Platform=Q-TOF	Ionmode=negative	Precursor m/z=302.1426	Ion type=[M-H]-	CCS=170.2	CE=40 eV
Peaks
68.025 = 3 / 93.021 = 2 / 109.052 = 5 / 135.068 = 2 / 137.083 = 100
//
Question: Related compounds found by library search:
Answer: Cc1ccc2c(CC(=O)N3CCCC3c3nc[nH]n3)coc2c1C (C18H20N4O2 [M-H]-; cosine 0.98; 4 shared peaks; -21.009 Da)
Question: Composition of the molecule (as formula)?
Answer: C15H18FN5O
Question: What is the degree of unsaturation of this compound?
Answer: 9
Question: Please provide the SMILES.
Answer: O=C(NCCc1ccc(F)cc1)N1CCCC1c1nc[nH]n1
Question: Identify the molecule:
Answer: (2R)-N-[2-(4-fluorophenyl)ethyl]-2-(1H-1,2,4-triazol-3-yl)pyrrolidine-1-carboxamide
